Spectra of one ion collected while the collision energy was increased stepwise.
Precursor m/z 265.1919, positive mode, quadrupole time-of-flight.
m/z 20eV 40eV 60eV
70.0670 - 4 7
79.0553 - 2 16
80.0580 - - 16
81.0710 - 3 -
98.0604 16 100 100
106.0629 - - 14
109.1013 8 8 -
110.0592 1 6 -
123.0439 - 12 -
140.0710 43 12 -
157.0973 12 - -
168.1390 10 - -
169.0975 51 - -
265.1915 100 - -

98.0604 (C5H8NO+) becomes the base peak at high energy, while 265.1915 (C15H25N2O2+) holds that role at low energy.
ADDUCT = [M+H-H2O]+
FRAGMENTS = 169.0975 C8H13N2O2+, 168.1390 C10H18NO+, 157.0973 C7H13N2O2+, 140.0710 C7H10NO2+, 123.0439 C7H7O2+, 98.0604 C5H8NO+, 79.0553 C6H7+
FORMULA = C15H26N2O3
SMILES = CC1(C)CCCC1(O)CNC(=O)CC1CCCC(=O)N1
NAME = N-[(1-hydroxy-2,2-dimethylcyclopentyl)methyl]-2-(6-oxopiperidin-2-yl)acetamide
